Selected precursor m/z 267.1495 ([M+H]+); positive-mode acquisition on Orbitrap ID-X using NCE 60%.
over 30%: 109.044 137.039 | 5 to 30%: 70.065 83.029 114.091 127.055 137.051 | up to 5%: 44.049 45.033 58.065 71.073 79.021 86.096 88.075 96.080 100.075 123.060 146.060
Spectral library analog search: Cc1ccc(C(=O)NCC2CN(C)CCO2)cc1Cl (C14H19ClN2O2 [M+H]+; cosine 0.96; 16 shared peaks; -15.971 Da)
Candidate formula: C14H19FN2O2
Major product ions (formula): 137.039 C8H6FO+, 114.091 C6H12NO+, 109.044 C7H6F+
Motif-indicating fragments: 109.044 = fluorobenzyl
What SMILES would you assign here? c1(C)cc(C(=O)NCC2CN(C)CCO2)ccc1F
